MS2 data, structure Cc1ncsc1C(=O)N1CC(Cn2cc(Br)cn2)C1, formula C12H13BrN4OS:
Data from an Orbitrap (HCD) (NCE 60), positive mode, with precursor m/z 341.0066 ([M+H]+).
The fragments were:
**30-100%** 126.001 [C5H4NOS+],158.955 [C4H4BrN2+],241.993 [C8H9BrN3O+]
**5-30%** 96.044 [C5H6NO+],98.006 [C4H4NS+],119.060 [C7H7N2+]
**0-5%** 53.038 [C4H5+],56.013 [C2H2NO+],68.049 [C4H6N+],70.995,80.037 [C4H4N2+],100.021 [C4H6NS+],120.068 [C7H8N2+],146.955 [C3H4BrN2+],184.971 [C6H6BrN2+],185.979 [C6H7BrN2+],198.987 [C7H8BrN2+],216.997
